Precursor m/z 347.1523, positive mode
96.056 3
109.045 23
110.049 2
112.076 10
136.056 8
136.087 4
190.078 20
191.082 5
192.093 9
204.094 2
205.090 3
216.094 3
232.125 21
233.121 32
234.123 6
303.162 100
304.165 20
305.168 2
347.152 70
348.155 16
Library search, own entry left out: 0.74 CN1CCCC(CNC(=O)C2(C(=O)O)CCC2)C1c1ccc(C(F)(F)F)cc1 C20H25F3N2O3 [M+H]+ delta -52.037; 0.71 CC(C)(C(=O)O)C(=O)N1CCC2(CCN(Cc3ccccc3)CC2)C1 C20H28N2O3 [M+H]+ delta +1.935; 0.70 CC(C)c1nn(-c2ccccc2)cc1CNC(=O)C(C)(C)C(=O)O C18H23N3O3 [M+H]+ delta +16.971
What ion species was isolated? [M+H]+
Candidate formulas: C17H19FN4O3 (+2.6 ppm), C13H18N10S (+3.9 ppm), C11H21F3N4O5 (-4.0 ppm), C20H26OS2 (+7.3 ppm); 70 CHNOPSFCl formulas within 10 ppm
What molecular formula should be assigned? C17H19FN4O3
What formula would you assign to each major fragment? 303.162 C16H20FN4O+; 233.121 C12H14FN4+; 190.078 C10H9FN3+; 112.076 C6H10NO+; 109.045 C7H6F+
Which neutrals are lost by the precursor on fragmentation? CO2 (carbon dioxide) to 303.162
Are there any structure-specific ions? 109.045 = fluorobenzyl
Functional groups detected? carboxylic acid, amide, benzene ring, aryl fluoride
In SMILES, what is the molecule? CC(C)(C(=O)O)C(=O)N1CCn2c(Cc3ccccc3F)nnc2C1
MS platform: Bruker timsTOF Pro 2
CE: 20/40/60 eV combined
CCS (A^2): 177.9
